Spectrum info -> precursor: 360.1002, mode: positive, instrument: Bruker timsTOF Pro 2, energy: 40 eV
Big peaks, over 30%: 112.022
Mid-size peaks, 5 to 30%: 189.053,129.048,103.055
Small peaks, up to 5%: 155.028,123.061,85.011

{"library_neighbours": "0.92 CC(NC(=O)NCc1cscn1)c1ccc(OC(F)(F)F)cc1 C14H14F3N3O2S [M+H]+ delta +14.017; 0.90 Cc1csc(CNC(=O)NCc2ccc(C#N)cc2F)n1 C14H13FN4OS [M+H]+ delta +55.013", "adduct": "[M+H]+", "candidate_formulas": "C21H9N7 (+2.7 ppm), C15H16F3N3O2S (+3.9 ppm), C17H14F5NO2 (-4.3 ppm), C17H17ClF3NO2 (+8.2 ppm); 105 CHNOPSFCl formulas within 10 ppm", "formula": "C15H16F3N3O2S", "smiles": "Cc1cnc(CNC(=O)NC(C)c2ccc(OC(F)(F)F)cc2)s1"}
